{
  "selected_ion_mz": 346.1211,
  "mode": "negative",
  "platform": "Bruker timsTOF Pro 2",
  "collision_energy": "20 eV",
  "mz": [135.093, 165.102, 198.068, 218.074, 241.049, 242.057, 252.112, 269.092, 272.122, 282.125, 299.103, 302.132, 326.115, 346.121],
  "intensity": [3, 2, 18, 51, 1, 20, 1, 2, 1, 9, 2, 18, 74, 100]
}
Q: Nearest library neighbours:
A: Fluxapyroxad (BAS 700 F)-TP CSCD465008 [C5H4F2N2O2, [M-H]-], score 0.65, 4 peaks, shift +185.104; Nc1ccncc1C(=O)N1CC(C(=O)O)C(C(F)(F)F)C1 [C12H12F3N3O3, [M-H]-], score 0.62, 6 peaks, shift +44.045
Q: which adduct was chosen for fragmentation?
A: [M-H]-
Q: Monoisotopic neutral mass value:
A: 347.1281
Q: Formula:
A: C17H18FN3O4
Q: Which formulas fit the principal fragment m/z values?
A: 326.115 C17H16N3O4-, 302.132 C16H17FN3O2-, 282.125 C16H16N3O2-, 242.057 C12H8N3O3-, 218.074 C11H9FN3O-, 198.068 C11H8N3O-, 135.093 C8H11N2-
Q: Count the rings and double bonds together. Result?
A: 10
Q: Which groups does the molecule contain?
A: carboxylic acid; amide; benzene ring; pyrazole; aryl fluoride
Q: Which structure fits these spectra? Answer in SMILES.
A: Cc1c(C(=O)Nc2cc(C(=O)O)ccc2F)cnn1C1CCOCC1
